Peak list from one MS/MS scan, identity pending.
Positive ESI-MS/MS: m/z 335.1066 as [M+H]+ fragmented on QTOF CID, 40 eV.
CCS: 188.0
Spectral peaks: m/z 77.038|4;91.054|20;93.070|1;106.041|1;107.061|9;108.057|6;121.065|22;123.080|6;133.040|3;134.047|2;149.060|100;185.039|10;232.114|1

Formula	C16H18N2O4S
Smiles	COc1cc(C(=O)Nc2ccc(NS(C)(=O)=O)cc2)ccc1C
